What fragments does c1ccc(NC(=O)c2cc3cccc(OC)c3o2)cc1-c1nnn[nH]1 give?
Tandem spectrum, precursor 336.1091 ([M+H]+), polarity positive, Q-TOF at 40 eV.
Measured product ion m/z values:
89.0384 0.09, 117.0334 0.15, 117.0450 0.10, 119.0491 0.23, 121.0649 0.09, 132.0557 0.10, 134.0367 0.12, 175.0396 1.00
CCS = 185.5
